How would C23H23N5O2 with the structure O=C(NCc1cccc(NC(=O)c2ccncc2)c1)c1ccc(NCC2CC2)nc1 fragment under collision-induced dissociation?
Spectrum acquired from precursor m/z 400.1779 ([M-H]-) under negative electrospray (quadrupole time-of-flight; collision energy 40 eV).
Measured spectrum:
321.1368 100
400.1796 46
78.0353 14
147.0926 14
145.0415 10
173.0352 9
252.0785 8
224.0824 6
CCS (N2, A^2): 210.3
